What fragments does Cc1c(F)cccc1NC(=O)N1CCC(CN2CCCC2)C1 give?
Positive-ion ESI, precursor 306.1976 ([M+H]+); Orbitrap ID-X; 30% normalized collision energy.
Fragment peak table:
strong (>30%): 84.0806 181.1335
medium (5-30%): 155.1541 306.1975
weak (<5%): 112.0756
